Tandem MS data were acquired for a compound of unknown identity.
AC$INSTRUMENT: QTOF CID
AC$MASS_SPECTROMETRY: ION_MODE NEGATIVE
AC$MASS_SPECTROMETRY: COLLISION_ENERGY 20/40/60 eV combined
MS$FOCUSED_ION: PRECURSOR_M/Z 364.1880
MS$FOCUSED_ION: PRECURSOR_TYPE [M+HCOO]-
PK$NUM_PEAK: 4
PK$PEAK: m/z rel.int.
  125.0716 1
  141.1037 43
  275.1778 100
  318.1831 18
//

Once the [M+HCOO]- adduct is accounted for, M = 364.1880 - 44.9982 = 319.1898 Da.
Accurate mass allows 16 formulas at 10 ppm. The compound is C17H25N3O3 (+0.6 ppm, 7 rings plus double bonds).
Can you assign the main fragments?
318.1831 C17H24N3O3-, loss of formic acid from the adduct (CH2O2)
275.1778 C16H23N2O2-, loss of C2H3NO3
141.1037 C7H13N2O-, loss of C11H13NO4
Putative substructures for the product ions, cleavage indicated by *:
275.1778 *NC(CCC)C(=O)NC1CC(c2cccc(OC)c2)C1
Here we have (2R)-2-(carbamoylamino)-N-[(1r,3r)-3-(3-methoxyphenyl)cyclobutyl]pentanamide, C17H25N3O3, whose SMILES is CCCC(NC(N)=O)C(=O)NC1CC(c2cccc(OC)c2)C1.
